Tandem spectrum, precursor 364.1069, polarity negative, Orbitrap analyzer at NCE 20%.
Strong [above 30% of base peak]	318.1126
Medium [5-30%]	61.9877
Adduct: [M+Cl]-
Neutral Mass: 329.1376
Formula: C17H19N3O4
Precursor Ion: C17H19ClN3O4-
Groups: lactam; methoxy; urea; benzene ring; furan
Smiles: COc1cccc(N2CC(NC(=O)NCc3ccco3)CC2=O)c1
